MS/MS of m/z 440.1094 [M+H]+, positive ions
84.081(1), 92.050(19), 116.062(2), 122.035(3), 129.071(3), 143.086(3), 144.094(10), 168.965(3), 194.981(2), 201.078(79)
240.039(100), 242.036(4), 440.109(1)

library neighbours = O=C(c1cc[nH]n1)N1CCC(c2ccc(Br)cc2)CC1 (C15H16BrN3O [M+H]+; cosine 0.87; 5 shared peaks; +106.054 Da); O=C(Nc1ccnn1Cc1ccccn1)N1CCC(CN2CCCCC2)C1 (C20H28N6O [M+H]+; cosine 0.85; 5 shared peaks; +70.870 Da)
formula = C21H22BrN5O
groups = urea, benzene ring, pyridine, piperidine, pyrazole, aryl bromide
smiles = O=C(Nc1ccn(Cc2ccncc2)n1)N1CCC(c2ccccc2Br)CC1
name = 4-(2-bromophenyl)-N-{1-[(pyridin-4-yl)methyl]-1H-pyrazol-3-yl}piperidine-1-carboxamide
instrument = Bruker timsTOF Pro 2
collision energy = 40 eV
ccs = 207.3
